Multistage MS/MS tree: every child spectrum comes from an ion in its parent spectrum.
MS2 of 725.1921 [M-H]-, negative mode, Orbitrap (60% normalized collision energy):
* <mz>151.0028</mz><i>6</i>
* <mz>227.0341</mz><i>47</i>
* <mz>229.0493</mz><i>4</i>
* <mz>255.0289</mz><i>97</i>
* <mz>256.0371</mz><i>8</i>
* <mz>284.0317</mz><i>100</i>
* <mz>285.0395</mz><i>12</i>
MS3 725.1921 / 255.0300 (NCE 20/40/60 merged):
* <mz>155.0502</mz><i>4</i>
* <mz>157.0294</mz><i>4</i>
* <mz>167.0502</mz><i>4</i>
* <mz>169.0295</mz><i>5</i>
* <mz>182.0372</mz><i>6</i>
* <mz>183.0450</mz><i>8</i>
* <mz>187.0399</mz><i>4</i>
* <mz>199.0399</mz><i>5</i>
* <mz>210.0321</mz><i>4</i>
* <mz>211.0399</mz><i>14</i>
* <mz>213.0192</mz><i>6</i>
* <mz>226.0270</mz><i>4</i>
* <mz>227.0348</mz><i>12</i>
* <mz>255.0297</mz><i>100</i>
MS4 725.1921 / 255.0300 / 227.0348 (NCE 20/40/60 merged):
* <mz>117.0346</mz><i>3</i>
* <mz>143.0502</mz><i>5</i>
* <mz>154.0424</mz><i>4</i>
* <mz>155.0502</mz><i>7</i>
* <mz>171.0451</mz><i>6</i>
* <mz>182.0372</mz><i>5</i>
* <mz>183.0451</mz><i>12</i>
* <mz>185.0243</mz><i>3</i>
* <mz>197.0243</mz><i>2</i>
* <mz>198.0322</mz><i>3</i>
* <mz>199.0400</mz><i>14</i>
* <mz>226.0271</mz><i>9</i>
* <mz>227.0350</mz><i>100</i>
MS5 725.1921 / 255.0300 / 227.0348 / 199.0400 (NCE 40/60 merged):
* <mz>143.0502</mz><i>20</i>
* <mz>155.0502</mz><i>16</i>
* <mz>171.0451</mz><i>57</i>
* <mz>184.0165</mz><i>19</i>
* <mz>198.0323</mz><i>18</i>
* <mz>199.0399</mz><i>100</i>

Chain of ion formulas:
C32H37O19-, minus C18H30O14 gives C14H7O5-, minus CO gives C13H7O4-, minus CO gives C12H7O3-
formula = C32H38O19
class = Phenylpropanoids and polyketides / Flavonoids
smiles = CC1OC(OCC2OC(Oc3c(-c4ccc(O)cc4)oc4cc(O)cc(O)c4c3=O)C(OC3OCC(O)C(O)C3O)C(O)C2O)C(O)C(O)C1O
name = Camelliaside B
main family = Fabaceae
